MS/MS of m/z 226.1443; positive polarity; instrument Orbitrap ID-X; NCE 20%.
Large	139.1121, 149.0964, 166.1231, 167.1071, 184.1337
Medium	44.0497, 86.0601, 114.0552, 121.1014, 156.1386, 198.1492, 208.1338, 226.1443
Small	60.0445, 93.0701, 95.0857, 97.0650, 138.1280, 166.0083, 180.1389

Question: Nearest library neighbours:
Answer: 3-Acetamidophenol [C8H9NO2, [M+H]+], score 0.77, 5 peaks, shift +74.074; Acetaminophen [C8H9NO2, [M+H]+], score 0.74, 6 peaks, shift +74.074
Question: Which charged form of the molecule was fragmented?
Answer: [M+H-H2O]+
Question: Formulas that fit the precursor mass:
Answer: C12H21NO4 (+2.2 ppm), C13H17N5 (-3.3 ppm)
Question: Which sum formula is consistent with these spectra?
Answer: C12H21NO4
Question: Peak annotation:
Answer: 184.1337 C10H18NO2+, 167.1071 C10H15O2+, 166.1231 C10H16NO+, 149.0964 C10H13O+, 139.1121 C9H15O+
Question: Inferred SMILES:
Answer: C(C)(CCCCC(=O)C(C)NC(C)=O)C(=O)O
